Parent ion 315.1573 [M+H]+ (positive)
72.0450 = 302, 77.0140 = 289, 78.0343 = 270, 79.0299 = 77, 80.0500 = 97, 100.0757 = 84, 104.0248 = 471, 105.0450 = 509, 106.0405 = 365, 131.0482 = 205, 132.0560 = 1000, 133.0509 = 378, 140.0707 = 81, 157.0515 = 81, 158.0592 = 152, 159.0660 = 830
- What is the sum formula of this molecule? C15H18N6O2
- Interpreted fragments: 159.0660 C8H7N4+, 132.0560 C7H6N3+, 105.0450 C6H5N2+
- What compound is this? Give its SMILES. CN(C)C(=O)C1CC(=O)N(C2CN(c3cnc(C#N)cn3)C2)C1
- MS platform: Bruker timsTOF Pro 2
- Which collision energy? 60 eV
